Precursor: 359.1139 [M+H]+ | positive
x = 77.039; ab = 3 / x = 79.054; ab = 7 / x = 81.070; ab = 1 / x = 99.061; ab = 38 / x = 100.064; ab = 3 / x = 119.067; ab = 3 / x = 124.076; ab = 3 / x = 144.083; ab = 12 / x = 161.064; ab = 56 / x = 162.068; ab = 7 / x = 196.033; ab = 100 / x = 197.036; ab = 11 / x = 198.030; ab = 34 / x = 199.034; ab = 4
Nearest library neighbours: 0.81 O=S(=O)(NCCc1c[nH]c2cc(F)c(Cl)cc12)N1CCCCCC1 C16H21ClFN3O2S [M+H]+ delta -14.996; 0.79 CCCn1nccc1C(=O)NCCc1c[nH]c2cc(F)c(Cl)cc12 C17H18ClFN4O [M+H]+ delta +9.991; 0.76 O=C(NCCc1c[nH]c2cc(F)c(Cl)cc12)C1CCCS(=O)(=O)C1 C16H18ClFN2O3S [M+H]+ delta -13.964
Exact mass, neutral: 358.1060
Identify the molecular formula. C17H18ClF3N2O
Precursor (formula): C17H19ClF3N2O+
Count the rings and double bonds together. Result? 8
SMILES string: O=C(NCCc1c[nH]c2cc(F)c(Cl)cc12)C1CCCC(F)(F)C1
Instrument: Bruker timsTOF Pro 2
Collision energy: 40 eV
CCS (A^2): 175.1
